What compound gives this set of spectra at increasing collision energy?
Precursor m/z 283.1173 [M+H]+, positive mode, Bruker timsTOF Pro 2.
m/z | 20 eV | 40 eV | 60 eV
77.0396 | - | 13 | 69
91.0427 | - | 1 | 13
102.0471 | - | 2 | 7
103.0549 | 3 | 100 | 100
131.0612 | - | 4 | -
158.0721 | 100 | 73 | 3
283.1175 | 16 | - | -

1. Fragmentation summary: 158.0721 C9H8N3+, 77.0396 C6H5+
2. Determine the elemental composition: C13H13F3N4
3. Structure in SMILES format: FC(F)(F)C1CN(Cc2cnn(-c3ccccc3)n2)C1
4. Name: 2-phenyl-4-{[3-(trifluoromethyl)azetidin-1-yl]methyl}-2H-1,2,3-triazole
